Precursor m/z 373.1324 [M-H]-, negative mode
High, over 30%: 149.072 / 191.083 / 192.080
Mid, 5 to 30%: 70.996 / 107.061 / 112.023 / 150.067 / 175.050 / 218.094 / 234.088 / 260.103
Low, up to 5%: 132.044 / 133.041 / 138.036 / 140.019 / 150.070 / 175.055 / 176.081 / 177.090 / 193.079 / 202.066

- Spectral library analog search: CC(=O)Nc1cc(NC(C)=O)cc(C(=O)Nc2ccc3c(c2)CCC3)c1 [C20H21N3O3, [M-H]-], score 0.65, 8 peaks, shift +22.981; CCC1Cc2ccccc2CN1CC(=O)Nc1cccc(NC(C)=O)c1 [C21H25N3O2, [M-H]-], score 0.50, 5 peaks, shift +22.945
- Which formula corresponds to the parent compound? C18H22N4O3S
- Interpreted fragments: 260.103 C13H14N3O3-; 234.088 C11H12N3O3-; 218.094 C11H12N3O2-; 191.083 C10H11N2O2-; 175.050 C9H7N2O2-; 149.072 C8H9N2O-; 132.044 C8H6NO-; 112.023 C5H6NS-
- Annotation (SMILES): CC(=O)Nc1cc(NC(C)=O)cc(C(=O)NC(C)c2sc(C)nc2C)c1
- Known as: N-[1-(2,4-dimethyl-1,3-thiazol-5-yl)ethyl]-3,5-diacetamidobenzamide
- Instrument: Bruker timsTOF Pro 2
- Collision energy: 40 eV
- Collision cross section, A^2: 201.9
